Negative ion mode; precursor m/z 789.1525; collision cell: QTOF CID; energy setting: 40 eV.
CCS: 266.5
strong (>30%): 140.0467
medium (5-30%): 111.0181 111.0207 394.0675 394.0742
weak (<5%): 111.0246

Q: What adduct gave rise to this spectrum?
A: [2M-H]-
Q: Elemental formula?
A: C16H15ClFN5O4
Q: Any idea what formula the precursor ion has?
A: C32H29Cl2F2N10O8-
Q: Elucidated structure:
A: O=C1NC(=O)C2(CN(C(=O)NC3CC(=O)N(c4ccc(Cl)c(F)c4)C3)C2)N1
